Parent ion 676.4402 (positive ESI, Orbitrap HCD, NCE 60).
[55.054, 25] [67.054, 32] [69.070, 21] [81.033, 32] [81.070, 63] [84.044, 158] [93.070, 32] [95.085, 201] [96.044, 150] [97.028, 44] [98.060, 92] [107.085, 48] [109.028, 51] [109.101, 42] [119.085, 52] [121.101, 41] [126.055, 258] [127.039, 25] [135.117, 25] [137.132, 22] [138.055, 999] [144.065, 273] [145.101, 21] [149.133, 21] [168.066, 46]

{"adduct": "[M+H]+", "formula": "C38H61NO9", "fragments": "144.065 C6H10NO3+; 138.055 C7H8NO2+; 126.055 C6H8NO2+; 95.085 C7H11+; 84.044 C4H6NO+", "np_class": "Terpenoids; Triterpenoids; Oleanane triterpenoids", "smiles": "CC(=O)NC1C(OC2CCC3(C)C(CCC4(C)C3CC=C3C5CC(C)(C)CCC5(C(=O)O)C(O)CC34C)C2(C)C)OC(CO)C(O)C1O", "reported_from": "Tetrapleura tetraptera"}
